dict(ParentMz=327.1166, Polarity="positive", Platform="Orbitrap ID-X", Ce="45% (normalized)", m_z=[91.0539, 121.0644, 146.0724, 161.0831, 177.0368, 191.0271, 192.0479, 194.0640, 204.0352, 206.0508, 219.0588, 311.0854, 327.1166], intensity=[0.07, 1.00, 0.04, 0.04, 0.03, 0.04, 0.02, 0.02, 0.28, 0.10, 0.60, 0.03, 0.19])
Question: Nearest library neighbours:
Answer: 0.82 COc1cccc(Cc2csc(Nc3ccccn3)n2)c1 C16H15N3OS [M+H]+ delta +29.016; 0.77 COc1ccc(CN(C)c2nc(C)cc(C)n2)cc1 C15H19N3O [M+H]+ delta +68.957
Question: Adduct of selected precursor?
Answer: [M+H]+
Question: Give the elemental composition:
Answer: C18H18N2O2S
Question: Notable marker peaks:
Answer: 91.0539 = benzyl/tropylium
Question: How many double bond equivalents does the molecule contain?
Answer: 11
Question: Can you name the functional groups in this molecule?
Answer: methoxy; aniline nitrogen; benzene ring; thiazole
Question: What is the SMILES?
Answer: c1cc(OC)ccc1Nc1nc(Cc2cccc(OC)c2)cs1
